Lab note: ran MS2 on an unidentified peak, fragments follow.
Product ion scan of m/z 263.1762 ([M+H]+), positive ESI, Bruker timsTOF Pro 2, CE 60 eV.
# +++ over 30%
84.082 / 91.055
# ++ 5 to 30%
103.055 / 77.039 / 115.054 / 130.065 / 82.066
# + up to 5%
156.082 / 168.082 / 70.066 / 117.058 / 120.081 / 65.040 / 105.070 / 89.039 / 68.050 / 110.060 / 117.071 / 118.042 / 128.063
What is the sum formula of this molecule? C15H22N2O2. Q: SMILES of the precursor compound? COC1CCCN(C(=O)C(CN)c2ccccc2)C1.
